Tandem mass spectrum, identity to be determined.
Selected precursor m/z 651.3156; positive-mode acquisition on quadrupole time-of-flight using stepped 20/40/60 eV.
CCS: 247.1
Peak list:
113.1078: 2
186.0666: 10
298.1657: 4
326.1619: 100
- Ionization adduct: [2M+H]+
- Calculate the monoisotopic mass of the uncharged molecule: 325.1539
- What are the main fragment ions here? 326.1619 C17H20N5O2+, 298.1657 C16H20N5O+, 186.0666 C10H8N3O+
- Which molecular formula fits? C17H19N5O2
- rdbe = 11
- What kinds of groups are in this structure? amide, lactam, benzene ring, piperazine
- Structure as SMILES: Cc1ccc(-n2cnnc2)c(C(=O)N2CCN(C3CC3)C(=O)C2)c1
